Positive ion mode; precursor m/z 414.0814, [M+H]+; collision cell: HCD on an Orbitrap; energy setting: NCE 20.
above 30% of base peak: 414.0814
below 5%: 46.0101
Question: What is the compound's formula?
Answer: C20H20BrN3O2
Question: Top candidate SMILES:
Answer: O=C(NCCc1ccc(O)cc1)C1CCC2=Nc3ccc(Br)cc3CN21
Question: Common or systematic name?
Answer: (Rac)-NMDAR antagonist 1
